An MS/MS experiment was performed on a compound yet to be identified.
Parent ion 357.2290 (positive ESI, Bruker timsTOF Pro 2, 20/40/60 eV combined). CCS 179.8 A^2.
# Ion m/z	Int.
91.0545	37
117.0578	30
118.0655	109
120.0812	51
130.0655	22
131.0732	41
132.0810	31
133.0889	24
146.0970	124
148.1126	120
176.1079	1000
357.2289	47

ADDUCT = [M+H]+
NEUTRAL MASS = 356.2212
FRAGMENTS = 176.1079 C11H14NO+, 148.1126 C10H14N+, 146.0970 C10H12N+, 120.0812 C8H10N+, 118.0655 C8H8N+
DIAGNOSTIC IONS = 91.0545 = benzyl/tropylium
FORMULA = C20H28N4O2
NAME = rac-(1R,2R)-2-({[2-(morpholin-4-yl)phenyl]methyl}amino)-4-[(1H-pyrazol-1-yl)methyl]cyclopentan-1-ol
SMILES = OC1CC(Cn2cccn2)CC1NCc1ccccc1N1CCOCC1
